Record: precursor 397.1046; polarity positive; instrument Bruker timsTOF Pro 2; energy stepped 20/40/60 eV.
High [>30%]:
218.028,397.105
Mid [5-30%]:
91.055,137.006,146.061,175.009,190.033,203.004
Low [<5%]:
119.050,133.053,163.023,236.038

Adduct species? [M+H]+. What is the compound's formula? C21H20N2O2S2. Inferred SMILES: COc1ccccc1-c1nc(C(=O)N2CC(C)CSc3ccccc32)cs1. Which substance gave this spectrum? 5-[2-(2-methoxyphenyl)-1,3-thiazole-4-carbonyl]-3-methyl-2,3,4,5-tetrahydro-1,5-benzothiazepine.
